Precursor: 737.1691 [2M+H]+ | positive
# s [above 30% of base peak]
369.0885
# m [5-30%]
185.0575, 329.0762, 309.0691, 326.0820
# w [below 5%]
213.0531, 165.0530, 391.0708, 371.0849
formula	C17H15F3N2O2S
fragments	326.0820 C16H15F3NOS+
smiles	Cc1sc(C(N)=O)cc1NC(=O)C1(c2cccc(C(F)(F)F)c2)CC1
instrument	Bruker timsTOF Pro 2
collision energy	20/40/60 eV combined
ccs	266.8
